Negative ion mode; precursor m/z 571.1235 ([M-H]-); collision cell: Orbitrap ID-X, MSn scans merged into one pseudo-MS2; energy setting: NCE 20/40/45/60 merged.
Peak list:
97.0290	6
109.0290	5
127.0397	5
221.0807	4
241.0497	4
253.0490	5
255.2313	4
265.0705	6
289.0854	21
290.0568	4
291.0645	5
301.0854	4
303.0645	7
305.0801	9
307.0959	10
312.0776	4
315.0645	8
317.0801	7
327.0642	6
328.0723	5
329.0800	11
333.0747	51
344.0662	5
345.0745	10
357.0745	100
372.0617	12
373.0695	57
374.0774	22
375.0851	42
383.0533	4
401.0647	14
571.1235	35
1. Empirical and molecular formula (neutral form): C31H24O11
2. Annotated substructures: ester, ketone, phenol, alcohol, methoxy, benzene ring
3. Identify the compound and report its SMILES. COC(=O)C12Oc3cc4c(c(O)c3C(O)=C1C(=O)CCC2O)C1C=CC2(C4)C(=O)c3cc(C)cc(O)c3C(O)=C2C1=O
4. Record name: Xanthoquinodin A1
5. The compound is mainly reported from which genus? Humicola
